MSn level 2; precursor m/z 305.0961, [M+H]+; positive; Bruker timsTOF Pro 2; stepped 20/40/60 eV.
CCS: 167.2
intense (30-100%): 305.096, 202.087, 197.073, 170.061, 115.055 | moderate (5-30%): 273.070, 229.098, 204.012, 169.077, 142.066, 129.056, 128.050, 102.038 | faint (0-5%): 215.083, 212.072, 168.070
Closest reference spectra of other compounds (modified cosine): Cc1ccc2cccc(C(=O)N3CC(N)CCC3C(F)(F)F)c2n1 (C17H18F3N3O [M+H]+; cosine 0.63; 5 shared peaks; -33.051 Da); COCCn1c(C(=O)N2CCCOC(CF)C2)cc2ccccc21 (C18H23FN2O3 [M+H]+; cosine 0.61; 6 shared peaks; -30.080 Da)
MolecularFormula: C15H16N2O3S
Major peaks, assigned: 273.070 C14H13N2O2S+, 229.098 C13H13N2O2+, 212.072 C13H10NO2+, 170.061 C11H8NO+, 169.077 C11H9N2+, 142.066 C10H8N+, 128.050 C9H6N+, 102.038 C4H8NS+
What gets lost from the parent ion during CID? CH4O (methanol) to 273.070
Can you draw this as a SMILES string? COC(=O)c1cnc2ccccc2c1N1CCS(=O)CC1
